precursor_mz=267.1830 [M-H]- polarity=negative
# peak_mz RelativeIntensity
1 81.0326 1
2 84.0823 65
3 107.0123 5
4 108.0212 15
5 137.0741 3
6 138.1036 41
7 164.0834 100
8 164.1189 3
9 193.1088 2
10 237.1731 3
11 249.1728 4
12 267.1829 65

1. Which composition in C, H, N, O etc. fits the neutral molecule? C13H24N4O2
2. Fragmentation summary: 249.1728 C13H21N4O-; 164.0834 C8H10N3O-; 138.1036 C7H12N3-; 108.0212 C4H2N3O-; 84.0823 C5H10N-
3. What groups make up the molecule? alcohol; urea; pyrazole
4. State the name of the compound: 3-(2-hydroxyethyl)-1-[1-(2-methylpropyl)-1H-pyrazol-4-yl]-3-(propan-2-yl)urea
5. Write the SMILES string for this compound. CC(C)Cn1cc(NC(=O)N(CCO)C(C)C)cn1
6. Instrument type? Bruker timsTOF Pro 2
7. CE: stepped 20/40/60 eV
8. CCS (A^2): 172.9
